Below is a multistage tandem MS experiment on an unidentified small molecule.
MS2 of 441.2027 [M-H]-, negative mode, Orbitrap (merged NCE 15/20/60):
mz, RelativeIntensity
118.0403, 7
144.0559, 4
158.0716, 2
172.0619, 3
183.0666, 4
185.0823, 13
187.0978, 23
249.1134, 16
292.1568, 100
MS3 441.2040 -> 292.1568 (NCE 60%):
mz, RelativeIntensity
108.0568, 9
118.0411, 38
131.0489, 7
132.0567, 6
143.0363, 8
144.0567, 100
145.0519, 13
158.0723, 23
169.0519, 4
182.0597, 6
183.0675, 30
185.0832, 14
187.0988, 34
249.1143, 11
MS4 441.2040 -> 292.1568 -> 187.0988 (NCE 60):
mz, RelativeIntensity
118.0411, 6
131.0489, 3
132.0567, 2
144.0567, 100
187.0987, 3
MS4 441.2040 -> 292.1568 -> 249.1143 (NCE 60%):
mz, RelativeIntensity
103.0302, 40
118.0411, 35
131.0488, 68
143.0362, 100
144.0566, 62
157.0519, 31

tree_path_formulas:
C25H25N6O2- -(C8H7NO2)-> C17H18N5- -(C7H7N)-> C10H11N4-
C25H25N6O2- -(C8H7NO2)-> C17H18N5- -(C2H5N)-> C15H13N4-
formula: C25H26N6O2
class: Benzenoids / Benzene and substituted derivatives
smiles: COc1ccc(NC(=O)N2CCC3(C2)Nc2cccnc2N=C3NCc2ccccc2)cc1
